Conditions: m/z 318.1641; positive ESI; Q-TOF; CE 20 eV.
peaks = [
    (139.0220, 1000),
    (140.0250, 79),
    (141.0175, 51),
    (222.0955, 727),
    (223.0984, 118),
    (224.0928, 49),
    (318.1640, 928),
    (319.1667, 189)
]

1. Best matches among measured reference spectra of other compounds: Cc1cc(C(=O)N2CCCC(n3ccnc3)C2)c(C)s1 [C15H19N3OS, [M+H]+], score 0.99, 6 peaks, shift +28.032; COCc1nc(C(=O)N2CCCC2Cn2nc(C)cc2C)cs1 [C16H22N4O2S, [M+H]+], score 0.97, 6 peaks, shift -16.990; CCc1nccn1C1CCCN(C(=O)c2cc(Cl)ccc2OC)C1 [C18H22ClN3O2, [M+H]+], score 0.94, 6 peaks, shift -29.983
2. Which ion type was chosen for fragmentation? [M+H]+
3. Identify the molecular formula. C17H23N3OS
4. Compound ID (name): 1-(2,5-dimethylthiophene-3-carbonyl)-3-(2-ethyl-1H-imidazol-1-yl)piperidine
5. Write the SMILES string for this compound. CCc1nccn1C1CCCN(C(=O)c2cc(C)sc2C)C1
